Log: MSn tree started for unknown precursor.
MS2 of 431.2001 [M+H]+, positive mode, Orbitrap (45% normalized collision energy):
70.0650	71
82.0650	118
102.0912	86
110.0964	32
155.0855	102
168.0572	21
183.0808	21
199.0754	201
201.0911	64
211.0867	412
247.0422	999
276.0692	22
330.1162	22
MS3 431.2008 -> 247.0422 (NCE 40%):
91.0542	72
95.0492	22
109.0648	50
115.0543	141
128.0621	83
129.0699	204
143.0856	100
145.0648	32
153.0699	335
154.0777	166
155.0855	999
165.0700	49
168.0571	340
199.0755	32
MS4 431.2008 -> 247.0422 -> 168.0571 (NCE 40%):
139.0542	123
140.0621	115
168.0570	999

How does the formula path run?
C23H31N2O4S+ -(C10H20N2O)-> C13H11O3S+ -(CH3O2S)-> C12H8O+
{"formula": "C23H30N2O4S", "smiles": "COC1CCN(C2CCN(S(=O)(=O)c3ccc(Oc4cccc(C)c4)cc3)CC2)C1"}
